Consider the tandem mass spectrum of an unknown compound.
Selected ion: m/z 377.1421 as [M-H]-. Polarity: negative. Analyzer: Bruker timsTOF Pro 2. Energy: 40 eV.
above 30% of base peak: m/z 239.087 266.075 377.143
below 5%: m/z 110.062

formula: C21H19FN4O2
name: 4-cyano-N-{2-[(4-fluorophenyl)methyl]-1H-1,3-benzodiazol-5-yl}oxane-4-carboxamide
smiles: N#CC1(C(=O)Nc2ccc3[nH]c(Cc4ccc(F)cc4)nc3c2)CCOCC1
